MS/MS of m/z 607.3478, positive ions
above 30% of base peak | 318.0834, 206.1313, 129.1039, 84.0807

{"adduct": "[2M+H]+", "formula": "C15H21N5O2", "fragments": "84.0807 C5H10N+", "smiles": "Cc1[nH]nc(C(=O)NC2CCCC2Oc2cnn(C)c2)c1C", "name": "4,5-dimethyl-N-[(1S,2R)-2-[(1-methyl-1H-pyrazol-4-yl)oxy]cyclopentyl]-1H-pyrazole-3-carboxamide", "instrument": "Bruker timsTOF Pro 2", "collision_energy": "60 eV", "ccs": "239.6"}
